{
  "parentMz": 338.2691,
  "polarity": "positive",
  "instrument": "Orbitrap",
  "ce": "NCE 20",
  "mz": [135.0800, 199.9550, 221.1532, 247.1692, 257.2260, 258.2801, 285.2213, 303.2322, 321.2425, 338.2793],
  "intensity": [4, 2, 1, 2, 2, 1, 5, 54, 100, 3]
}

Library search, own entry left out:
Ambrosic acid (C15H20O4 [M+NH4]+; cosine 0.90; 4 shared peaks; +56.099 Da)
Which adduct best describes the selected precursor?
[M+NH4]+
Give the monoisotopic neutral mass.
320.2351
Give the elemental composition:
C20H32O3
Annotate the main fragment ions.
321.2425 C20H33O3+; 303.2322 C20H31O2+; 285.2213 C20H29O+; 135.0800 C9H11O+
IHD?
5
Ontology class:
Prenol lipids / Diterpenoids
Chemical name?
DITERPENE DERIV 329
Deduced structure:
CC1=CC(=O)CC2C1(C)CCC(C)C2(C)CCC(C)CC(=O)O
Most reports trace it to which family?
Asteraceae
